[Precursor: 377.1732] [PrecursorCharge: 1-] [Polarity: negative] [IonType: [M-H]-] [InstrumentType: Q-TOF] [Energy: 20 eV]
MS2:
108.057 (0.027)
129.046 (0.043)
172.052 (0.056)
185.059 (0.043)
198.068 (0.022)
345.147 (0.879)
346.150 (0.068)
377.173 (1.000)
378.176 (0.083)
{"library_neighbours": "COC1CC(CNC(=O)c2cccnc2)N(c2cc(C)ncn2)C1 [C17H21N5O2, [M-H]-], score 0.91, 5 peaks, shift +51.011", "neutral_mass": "378.1804", "formula": "C20H22N6O2", "fragments": "345.147 C19H17N6O-, 172.052 C9H6N3O-, 129.046 C8H5N2-", "neutral_losses": "CH4O (methanol) to 345.147", "groups": "amide; methoxy; pyridine; pyrrolidine; pyrimidine", "smiles": "COC1CC(CNC(=O)c2cnc3cnccc3c2)N(c2cc(C)ncn2)C1", "name": "N-{[(2S,4S)-4-methoxy-1-(6-methylpyrimidin-4-yl)pyrrolidin-2-yl]methyl}-1,7-naphthyridine-3-carboxamide"}
